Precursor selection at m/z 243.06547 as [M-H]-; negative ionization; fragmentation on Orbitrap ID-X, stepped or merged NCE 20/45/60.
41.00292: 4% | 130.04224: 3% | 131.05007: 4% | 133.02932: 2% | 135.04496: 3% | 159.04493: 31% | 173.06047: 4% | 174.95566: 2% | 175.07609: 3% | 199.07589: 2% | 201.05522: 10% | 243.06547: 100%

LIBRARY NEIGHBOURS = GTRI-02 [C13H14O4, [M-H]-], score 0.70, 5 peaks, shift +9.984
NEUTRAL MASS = 244.0736
FORMULA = C14H12O4
RDBE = 9
CLASS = Phenylpropanoids and polyketides / Stilbenes
GROUPS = phenol, benzene ring
SMILES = Oc1cc(O)cc(C=Cc2ccc(O)c(O)c2)c1
NAME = piceatannol
REPORTED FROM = Rheum rhaponticum, Rheum rhabarbarum, Vitis vinifera, Rheum undulatum and others
